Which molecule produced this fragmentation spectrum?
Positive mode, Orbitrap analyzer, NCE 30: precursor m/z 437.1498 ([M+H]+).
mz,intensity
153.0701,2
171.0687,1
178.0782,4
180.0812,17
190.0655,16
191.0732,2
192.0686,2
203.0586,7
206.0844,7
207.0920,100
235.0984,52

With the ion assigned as [M+H]+, the free molecule has mass 437.1498 - 1.0073 = 436.1425.
Candidates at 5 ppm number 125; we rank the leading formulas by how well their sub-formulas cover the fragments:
C19H22ClFN6O3 -0.2 ppm, 100%
C20H20N8O2S -1.1 ppm, 100%
C17H18F2N8O4 +1.4 ppm, 100%
C22H21ClN6O2 +2.5 ppm, 100%
Spectrum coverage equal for C22H21ClN6O2 and C20H20N8O2S. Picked C22H21ClN6O2, +2.5 ppm, RDBE 15.
MS2 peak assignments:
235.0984 C14H11N4+, loss of C8H11ClN2O2
207.0920 C14H11N2+, loss of C8H11ClN4O2
203.0586 C8H12ClN2O2+, loss of C14H10N4
What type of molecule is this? Biphenyls and derivatives
Everything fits Losartan carboxylic acid, C22H21ClN6O2, SMILES CCCCc1nc(Cl)c(C(=O)O)n1Cc1ccc(-c2ccccc2-c2nn[nH]n2)cc1.
